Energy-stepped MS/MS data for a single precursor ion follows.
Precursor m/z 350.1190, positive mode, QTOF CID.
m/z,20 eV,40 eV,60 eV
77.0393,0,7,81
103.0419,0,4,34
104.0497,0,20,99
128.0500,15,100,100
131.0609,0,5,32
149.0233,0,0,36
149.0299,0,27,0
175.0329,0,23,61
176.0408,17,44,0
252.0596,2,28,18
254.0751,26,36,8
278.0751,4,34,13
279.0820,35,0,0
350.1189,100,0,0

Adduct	[M+H]+
Fragments	254.0751 C14H12N3S+; 252.0596 C14H10N3S+; 175.0329 C9H7N2S+; 77.0393 C6H5+
Formula	C17H15N7S
Smiles	Cn1nnc(CSc2nnc(-c3ccccc3)n2-c2ccccc2)n1
